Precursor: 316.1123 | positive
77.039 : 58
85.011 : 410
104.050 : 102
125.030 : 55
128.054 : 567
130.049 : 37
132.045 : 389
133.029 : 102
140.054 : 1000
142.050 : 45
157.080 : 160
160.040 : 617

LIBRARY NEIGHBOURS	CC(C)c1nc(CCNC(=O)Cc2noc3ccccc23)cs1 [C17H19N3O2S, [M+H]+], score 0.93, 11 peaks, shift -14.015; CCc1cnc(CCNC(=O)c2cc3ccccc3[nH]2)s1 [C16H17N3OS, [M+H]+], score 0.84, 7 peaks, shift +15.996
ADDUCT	[M+H]+
CANDIDATE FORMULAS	C24H13N (+0.7 ppm), C16H17N3O2S (+2.8 ppm), C12H17N3O7 (-5.2 ppm), C9H20ClFN5O2P (+7.3 ppm), C10H17ClF3N5O (-7.5 ppm); 49 CHNOPSFCl formulas within 10 ppm
FORMULA	C16H17N3O2S
SMILES	CCc1nc(CCNC(=O)Cc2noc3ccccc23)cs1
INSTRUMENT	Bruker timsTOF Pro 2
COLLISION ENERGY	40 eV
CCS	172.6
